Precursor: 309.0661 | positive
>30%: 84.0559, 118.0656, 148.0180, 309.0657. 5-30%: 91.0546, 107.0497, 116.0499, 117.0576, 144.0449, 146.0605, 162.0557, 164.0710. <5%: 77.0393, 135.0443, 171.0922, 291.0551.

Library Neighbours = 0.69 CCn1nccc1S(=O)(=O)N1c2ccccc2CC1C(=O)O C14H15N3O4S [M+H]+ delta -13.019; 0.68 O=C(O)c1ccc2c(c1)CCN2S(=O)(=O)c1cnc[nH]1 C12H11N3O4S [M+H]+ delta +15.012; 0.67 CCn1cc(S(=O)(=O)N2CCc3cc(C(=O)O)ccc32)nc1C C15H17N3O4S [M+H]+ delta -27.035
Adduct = [M+H]+
Formula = C12H12N4O4S
Precursor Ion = C12H13N4O4S+
Smiles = Cn1nncc1S(=O)(=O)N1CCc2cc(C(=O)O)ccc21
Instrument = Bruker timsTOF Pro 2
Collision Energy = 20/40/60 eV combined
